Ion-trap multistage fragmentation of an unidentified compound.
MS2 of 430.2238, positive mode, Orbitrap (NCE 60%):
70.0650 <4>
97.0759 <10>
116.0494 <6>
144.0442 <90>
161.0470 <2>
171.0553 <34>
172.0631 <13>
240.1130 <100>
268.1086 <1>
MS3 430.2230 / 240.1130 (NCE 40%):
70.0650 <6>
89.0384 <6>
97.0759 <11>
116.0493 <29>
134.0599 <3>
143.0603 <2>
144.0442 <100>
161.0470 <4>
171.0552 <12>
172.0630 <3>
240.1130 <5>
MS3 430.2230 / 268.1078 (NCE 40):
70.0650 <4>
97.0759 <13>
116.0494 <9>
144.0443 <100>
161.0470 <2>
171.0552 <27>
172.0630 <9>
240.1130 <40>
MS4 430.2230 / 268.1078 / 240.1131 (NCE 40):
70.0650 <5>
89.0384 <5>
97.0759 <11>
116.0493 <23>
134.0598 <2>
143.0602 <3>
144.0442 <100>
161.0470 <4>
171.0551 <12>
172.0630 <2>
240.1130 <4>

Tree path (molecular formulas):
C25H28N5O2+, minus C11H14N2O gives C14H14N3O+
C25H28N5O2+, minus C10H14N2 gives C15H14N3O2+, minus CO gives C14H14N3O+
{"adduct": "[M+H]+", "formula": "C25H27N5O2", "smiles": "c1ccccc1N1CCN(C(=O)Cn2c(-c3nnc(CCC)o3)cc3ccccc32)CC1"}
